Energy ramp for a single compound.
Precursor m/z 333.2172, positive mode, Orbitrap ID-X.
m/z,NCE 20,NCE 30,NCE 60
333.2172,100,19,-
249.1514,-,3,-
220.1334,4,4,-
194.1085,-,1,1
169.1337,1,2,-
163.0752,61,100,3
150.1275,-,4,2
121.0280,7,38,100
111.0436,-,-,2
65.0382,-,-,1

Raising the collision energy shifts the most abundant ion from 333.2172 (C19H29N2O3+) to 121.0280 (C7H5O2+).
Q: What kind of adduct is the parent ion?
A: [M+H]+
Q: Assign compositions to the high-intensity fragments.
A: 163.0752 C10H11O2+, 121.0280 C7H5O2+
Q: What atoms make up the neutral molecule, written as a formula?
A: C19H28N2O3
Q: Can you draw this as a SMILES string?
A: c1cc(OC(C)C)ccc1C(=O)N1CCCN(C2CCOC2)CC1
